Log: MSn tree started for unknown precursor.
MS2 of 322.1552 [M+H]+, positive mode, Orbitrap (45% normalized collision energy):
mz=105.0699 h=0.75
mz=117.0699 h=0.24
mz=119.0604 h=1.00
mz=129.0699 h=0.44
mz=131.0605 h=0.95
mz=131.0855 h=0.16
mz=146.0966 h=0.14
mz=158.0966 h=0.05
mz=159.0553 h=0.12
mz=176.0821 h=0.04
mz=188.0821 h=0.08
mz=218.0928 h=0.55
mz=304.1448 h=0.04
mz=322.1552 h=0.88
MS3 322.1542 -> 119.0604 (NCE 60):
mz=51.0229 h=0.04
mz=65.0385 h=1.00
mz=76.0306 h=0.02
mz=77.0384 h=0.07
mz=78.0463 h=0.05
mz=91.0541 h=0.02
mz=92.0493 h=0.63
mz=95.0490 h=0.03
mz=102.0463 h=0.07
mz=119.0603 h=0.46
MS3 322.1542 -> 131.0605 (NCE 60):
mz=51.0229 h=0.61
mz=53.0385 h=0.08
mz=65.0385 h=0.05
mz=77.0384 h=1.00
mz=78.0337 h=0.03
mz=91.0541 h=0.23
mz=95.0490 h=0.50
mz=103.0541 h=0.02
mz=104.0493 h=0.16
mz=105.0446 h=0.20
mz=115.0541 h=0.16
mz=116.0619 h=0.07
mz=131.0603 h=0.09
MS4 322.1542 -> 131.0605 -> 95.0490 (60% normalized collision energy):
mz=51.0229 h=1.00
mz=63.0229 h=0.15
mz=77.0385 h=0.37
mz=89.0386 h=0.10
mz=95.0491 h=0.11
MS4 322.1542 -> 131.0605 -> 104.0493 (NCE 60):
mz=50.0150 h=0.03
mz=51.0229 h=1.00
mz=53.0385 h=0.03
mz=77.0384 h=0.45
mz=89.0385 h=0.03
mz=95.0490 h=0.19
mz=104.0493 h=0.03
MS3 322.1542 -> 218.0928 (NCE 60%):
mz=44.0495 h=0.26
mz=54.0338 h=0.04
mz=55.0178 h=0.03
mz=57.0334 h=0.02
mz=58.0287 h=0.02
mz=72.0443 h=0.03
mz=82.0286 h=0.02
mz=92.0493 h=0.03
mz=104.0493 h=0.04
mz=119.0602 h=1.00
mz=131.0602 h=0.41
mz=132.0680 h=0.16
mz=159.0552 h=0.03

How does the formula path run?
C19H20N3O2+ -(C12H13NO2)-> C7H7N2+
C19H20N3O2+ -(C11H13NO2)-> C8H7N2+ -(CHN)-> C7H6N+
C19H20N3O2+ -(C8H8)-> C11H12N3O2+
Elemental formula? C19H19N3O2. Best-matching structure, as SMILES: C(=O)(Cn1cnc2ccccc21)NCC1Cc2ccccc2CO1.
